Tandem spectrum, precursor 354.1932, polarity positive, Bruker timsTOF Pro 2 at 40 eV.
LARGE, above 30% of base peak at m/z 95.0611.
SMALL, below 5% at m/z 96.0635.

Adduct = [M+H]+
Formula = C19H23N5O2
Precursor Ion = C19H24N5O2+
Fragments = 95.0611 C5H7N2+
Smiles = Cn1cc(CN2CC(O)C(Oc3cnn(Cc4ccccc4)c3)C2)cn1
